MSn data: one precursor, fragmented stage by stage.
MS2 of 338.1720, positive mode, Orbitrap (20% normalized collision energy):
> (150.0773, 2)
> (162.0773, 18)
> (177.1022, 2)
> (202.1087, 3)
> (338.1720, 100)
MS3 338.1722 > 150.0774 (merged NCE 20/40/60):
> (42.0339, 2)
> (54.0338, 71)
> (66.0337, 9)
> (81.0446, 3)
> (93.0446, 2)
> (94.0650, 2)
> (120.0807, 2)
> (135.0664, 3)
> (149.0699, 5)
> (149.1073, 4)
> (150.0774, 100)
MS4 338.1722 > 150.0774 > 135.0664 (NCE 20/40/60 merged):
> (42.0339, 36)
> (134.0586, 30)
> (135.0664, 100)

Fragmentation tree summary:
C17H20N7O+ -(C11H12N2O)-> C6H8N5+ -(HN)-> C6H7N4+
{"adduct": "[M+H]+", "formula": "C17H19N7O", "smiles": "Cc1nnc2ccc(N3CC(Cn4nc5c(cc4=O)CCC5)C3)nn12"}
